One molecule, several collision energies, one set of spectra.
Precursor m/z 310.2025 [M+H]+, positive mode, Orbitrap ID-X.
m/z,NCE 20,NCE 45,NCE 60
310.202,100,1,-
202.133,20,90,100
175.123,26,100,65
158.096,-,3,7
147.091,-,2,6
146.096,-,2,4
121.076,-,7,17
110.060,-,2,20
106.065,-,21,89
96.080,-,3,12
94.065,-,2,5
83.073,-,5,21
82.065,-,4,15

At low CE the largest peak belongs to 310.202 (C18H24N5+); by high CE, 202.133 (C12H16N3+) is largest.
Q: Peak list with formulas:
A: 202.133 C12H16N3+, 175.123 C11H15N2+, 121.076 C7H9N2+, 106.065 C7H8N+, 96.080 C6H10N+, 83.073 C5H9N+, 82.065 C5H8N+
Q: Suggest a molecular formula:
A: C18H23N5
Q: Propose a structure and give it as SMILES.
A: C1(Nc2ncnc3c2CCC3)CCCN(Cc2ccccn2)C1
Q: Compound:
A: N-{5H,6H,7H-CYCLOPENTA[D]PYRIMIDIN-4-YL}-1-[(PYRIDIN-2-YL)METHYL]PIPERIDIN-3-AMINE
